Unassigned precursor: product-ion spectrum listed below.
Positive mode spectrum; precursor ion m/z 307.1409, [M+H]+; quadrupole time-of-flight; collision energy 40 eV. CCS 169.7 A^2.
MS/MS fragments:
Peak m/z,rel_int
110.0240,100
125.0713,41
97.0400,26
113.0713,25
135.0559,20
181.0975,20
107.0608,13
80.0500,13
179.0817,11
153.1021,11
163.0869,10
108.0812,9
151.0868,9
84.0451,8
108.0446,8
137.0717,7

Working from [M+H]+: M = 307.1409 - 1.0073 = 306.1336 Da.
Formula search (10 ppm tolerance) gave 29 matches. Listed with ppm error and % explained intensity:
C11H19FN4O5 -1.1 ppm, 88%
C14H18N4O4 +2.7 ppm, 100%
C9H19ClN8O2 +5.5 ppm, 91%
C13H21F2N2O2P +9.0 ppm, 100%
C9H16F2N8O2 -9.2 ppm, 100%
Fragment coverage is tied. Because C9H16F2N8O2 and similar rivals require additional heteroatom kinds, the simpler C14H18N4O4 is chosen (+2.7 ppm; RDBE 8).
Reading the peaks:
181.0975 C9H13N2O2+, loss of C5H6N2O2
135.0559 C7H7N2O+, loss of C7H12N2O3
125.0713 C6H9N2O+, loss of C8H10N2O3
113.0713 C5H9N2O+, loss of C9H10N2O3
110.0240 C5H4NO2+, loss of C9H15N3O2
107.0608 C6H7N2+, loss of C8H12N2O4
97.0400 C4H5N2O+, loss of C10H14N2O3
Likely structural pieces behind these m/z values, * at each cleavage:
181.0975 *C1COCC1Oc1cnn(CC)c1
135.0559 *CC(*)Oc1cnn(CC)c1
125.0713 *C(*)Oc1cnn(CC)c1
113.0713 *Oc1cnn(CC)c1
Record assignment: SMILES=C1(NC(=O)c2cc(C)on2)COCC1Oc1cnn(CC)c1; formula=C14H18N4O4
